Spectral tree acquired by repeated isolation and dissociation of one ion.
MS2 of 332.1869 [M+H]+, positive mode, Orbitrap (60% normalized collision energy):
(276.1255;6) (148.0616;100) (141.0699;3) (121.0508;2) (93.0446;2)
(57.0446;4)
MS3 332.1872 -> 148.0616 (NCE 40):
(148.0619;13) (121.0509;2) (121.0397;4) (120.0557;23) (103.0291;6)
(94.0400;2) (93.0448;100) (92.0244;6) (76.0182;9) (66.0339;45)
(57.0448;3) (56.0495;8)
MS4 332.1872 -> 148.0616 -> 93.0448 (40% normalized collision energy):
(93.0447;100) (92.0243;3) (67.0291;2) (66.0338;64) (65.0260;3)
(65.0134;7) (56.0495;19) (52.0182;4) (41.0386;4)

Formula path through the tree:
C20H22N5+ -(C14H16)-> C6H6N5+ -(CHN3)-> C5H5N2+
1. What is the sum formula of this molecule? C20H21N5
2. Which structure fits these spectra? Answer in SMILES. CC(C)(C)n1nc(Cc2cccc3ccccc23)c2c(N)ncnc21
